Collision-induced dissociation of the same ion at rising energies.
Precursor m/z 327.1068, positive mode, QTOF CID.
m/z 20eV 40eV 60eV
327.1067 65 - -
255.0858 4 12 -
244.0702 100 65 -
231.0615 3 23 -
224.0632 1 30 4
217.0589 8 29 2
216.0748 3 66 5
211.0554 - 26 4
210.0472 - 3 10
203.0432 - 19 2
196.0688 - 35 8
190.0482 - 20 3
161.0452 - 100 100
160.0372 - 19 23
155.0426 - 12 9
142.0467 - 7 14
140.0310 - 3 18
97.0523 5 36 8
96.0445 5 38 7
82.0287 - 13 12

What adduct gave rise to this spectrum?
[M+H]+
Write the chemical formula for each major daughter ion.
255.0858 C11H10F3N4+, 244.0702 C10H9F3N3O+, 224.0632 C10H8F2N3O+, 216.0748 C9H9F3N3+, 96.0445 C5H6NO+, 82.0287 C4H4NO+
Give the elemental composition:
C14H13F3N4O2
What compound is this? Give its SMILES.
Cc1cc(C(F)(F)F)c2c(=O)n(Cc3cc(C)on3)n(C)c2n1
